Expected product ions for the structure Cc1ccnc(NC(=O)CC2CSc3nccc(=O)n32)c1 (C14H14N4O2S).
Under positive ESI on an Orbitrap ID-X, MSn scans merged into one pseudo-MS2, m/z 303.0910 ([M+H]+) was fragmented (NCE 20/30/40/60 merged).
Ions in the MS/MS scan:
| m/z | rel. int. | ion |
|---|---|---|
| 175.0866 | 100 | C10H11N2O+ |
| 108.0442 | 91 |  |
| 68.0130 | 78 | C3H2NO+ |
| 195.0222 | 72 | C8H7N2O2S+ |
| 167.0273 | 70 | C7H7N2OS+ |
| 147.0915 | 68 | C9H11N2+ |
| 303.0911 | 53 | C14H15N4O2S+ |
| 110.0599 | 35 |  |
| 109.0759 | 33 | C6H9N2+ |
| 65.0385 | 25 |  |
| 92.0494 | 13 | C6H6N+ |
| 80.0494 | 12 | C5H6N+ |
